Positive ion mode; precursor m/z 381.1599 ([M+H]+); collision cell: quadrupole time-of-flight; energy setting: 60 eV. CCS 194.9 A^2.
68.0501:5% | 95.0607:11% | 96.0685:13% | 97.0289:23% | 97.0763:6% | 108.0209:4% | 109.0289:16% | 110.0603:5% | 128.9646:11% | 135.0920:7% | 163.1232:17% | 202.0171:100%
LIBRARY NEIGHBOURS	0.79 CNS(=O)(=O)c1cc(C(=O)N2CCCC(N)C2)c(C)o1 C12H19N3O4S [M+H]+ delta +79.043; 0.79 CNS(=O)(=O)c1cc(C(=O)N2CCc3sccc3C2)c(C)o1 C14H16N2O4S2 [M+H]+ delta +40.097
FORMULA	C17H24N4O4S
FRAGMENTS	202.0171 C7H8NO4S+; 163.1232 C10H15N2+; 109.0289 C6H5O2+
GROUPS	amide; sulfonamide; piperidine; furan; imidazole
SMILES	CNS(=O)(=O)c1cc(C(=O)N2CCC(Cc3nccn3C)CC2)c(C)o1
